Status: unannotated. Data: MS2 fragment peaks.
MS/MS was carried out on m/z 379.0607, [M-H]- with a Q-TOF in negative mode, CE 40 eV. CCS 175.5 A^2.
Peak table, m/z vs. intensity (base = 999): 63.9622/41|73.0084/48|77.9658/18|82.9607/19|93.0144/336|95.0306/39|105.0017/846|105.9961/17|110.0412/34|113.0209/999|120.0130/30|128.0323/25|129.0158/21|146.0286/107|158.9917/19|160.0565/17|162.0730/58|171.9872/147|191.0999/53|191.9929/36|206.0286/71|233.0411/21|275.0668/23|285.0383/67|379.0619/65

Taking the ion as [M-H]-, the neutral mass is 379.0607 + 1.0073 = 380.0680 Da.
Of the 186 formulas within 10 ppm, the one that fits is C14H18F2N2O4S2 (+1.0 ppm, RDBE 6).
Annotated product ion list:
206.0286 C10H8NO2S-, loss of C4H9F2NO2S
171.9872 C6H3FNO2S-, loss of C8H14FNO2S
146.0286 C5H8NO2S-, loss of C9H9F2NO2S
113.0209 C6H3F2-, loss of C8H14N2O4S2
105.0017 C3H5O2S-, loss of C11H12F2N2O2S
95.0306 C6H4F-, loss of C8H13FN2O4S2
93.0144 C6H2F-, loss of C8H15FN2O4S2
73.0084 C6H-, loss of C8H16F2N2O4S2
63.9622 O2S-, loss of C14H17F2N2O2S
Output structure O=S(=O)(NC1CCCN(S(=O)(=O)C2CC2)C1)c1c(F)cccc1F, formula C14H18F2N2O4S2.
